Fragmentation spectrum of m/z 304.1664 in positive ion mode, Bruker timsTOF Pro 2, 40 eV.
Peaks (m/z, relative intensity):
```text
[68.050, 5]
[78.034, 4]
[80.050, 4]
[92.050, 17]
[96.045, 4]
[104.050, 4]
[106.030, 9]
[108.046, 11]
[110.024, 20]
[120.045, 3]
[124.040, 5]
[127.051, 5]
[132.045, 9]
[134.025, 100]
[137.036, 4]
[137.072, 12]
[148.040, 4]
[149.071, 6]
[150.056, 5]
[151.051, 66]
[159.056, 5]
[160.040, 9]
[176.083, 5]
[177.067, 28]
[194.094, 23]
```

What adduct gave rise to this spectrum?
[M+H]+
Fragment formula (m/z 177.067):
C9H9N2O2+
So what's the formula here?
C16H21N3O3
Equivalents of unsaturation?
8
Assigned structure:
CC1(CCC(=O)N2CC3CC2C3c2ocnc2C(N)=O)CC1
